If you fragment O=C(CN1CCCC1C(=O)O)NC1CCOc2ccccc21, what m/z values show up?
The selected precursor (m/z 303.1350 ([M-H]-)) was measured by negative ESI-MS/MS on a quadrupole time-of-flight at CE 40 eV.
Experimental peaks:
BEGIN PEAKS
93.034 [19]
110.061 [2]
118.030 [16]
120.046 [100]
126.056 [19]
127.088 [10]
148.077 [13]
153.067 [3]
203.083 [2]
231.114 [14]
END PEAKS
CCS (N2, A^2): 173.0
